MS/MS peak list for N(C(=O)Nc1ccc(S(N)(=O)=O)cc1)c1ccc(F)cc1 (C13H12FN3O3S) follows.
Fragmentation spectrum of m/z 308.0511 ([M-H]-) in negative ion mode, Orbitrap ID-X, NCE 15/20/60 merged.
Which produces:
171.0232:999 78.9729:430 77.9651:210 92.0501:66 93.9600:30 107.0372:28 197.0023:27 63.9620:23
